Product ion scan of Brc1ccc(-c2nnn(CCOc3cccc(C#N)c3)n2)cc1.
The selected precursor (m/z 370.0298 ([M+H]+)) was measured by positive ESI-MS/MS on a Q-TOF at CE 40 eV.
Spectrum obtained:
91.054:58[C7H7+] 102.034:40[C7H4N+] 116.050:47[C8H6N+] 117.057:25[C8H7N+] 118.053:39 118.065:100[C8H8N+] 119.049:25[C8H7O+] 128.050:22[C9H6N+] 146.061:87[C9H8NO+] 181.960:30 224.976:21[C7H6BrN4+]
